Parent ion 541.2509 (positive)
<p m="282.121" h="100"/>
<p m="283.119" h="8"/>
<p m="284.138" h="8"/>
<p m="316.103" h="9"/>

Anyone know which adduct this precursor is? [2M+Na]+
What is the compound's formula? C14H17N3O2
Best-matching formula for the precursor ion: C28H34N6NaO4+
MS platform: Bruker timsTOF Pro 2
CE: 20 eV
Collision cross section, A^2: 231.4
